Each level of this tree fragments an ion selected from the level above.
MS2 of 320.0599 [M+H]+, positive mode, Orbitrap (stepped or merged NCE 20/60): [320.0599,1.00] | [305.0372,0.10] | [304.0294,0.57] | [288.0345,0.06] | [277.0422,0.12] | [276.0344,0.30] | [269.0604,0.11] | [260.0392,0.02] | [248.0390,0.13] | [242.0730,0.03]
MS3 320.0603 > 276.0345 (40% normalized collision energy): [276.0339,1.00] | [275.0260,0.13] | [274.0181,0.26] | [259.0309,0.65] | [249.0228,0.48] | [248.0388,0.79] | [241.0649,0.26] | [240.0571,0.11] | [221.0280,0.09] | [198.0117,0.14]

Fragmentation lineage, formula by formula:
C15H12ClFN3O2+ -(C2H4O)-> C13H8ClFN3O+
Formula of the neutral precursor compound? C15H11ClFN3O2
Putative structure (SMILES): COc1cc2ncnc(Nc3ccc(F)c(Cl)c3)c2cc1O
